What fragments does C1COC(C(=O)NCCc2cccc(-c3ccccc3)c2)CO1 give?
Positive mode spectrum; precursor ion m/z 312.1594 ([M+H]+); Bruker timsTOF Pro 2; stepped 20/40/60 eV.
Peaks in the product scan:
87.0441 (28.1) C4H7O2+ | 165.0704 (56.6) C13H9+ | 166.0779 (52.4) C13H10+ | 178.0784 (12.9) C14H10+ | 179.0859 (28.3) C14H11+ | 181.1019 (100.0) C14H13+ | 198.1285 (32.9) C14H16N+ | 312.1599 (44.5) C19H22NO3+
Collision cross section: 174.0
